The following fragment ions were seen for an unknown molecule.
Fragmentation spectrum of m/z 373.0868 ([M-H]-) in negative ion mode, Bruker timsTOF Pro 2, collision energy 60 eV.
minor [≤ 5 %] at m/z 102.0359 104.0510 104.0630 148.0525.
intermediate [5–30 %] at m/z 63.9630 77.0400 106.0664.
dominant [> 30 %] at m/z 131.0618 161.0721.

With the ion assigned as [M-H]-, the free molecule has mass 373.0868 + 1.0073 = 374.0941.
Mass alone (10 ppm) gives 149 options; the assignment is C18H18N2O5S, error +1.2 ppm, RDBE 11.
How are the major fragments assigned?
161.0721 C9H9N2O-, loss of C9H8O4S
131.0618 C8H7N2-, loss of C10H10O5S
106.0664 C7H8N-, loss of C11H9NO5S
77.0400 C6H5-, loss of C12H12N2O5S
63.9630 O2S-, loss of C18H17N2O3
Substructure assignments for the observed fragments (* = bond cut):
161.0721 *N1CC(=O)N(C)c2ccccc21
106.0664 *c1ccccc1N(*)C
77.0400 *c1ccccc1*
The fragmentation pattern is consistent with c1(C)cc(C(=O)O)cc(S(=O)(=O)N2CC(=O)N(C)c3ccccc32)c1C, formula C18H18N2O5S.
